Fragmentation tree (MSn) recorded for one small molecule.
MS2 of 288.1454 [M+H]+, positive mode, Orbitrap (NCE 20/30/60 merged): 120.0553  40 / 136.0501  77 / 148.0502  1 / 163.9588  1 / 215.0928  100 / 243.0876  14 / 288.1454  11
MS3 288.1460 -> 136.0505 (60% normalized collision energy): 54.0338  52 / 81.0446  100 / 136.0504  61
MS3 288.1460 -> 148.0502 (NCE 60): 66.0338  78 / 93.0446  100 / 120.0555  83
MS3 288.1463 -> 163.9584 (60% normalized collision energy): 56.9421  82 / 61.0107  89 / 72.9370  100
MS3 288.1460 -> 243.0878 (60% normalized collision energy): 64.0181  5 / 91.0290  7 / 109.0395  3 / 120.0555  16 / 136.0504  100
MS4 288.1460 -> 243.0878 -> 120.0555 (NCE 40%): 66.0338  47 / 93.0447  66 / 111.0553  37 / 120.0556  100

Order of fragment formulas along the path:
C14H18N5O2+ -(C7H12N2O)-> C7H6N3O+
C14H18N5O2+ -(C2H7N)-> C12H11N4O2+ -(C6H5NO2)-> C6H6N3+
From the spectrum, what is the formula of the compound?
C14H17N5O2
Structure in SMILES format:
CN(C)C(=O)C1CCCN1C(=O)c1nccn2ccnc12
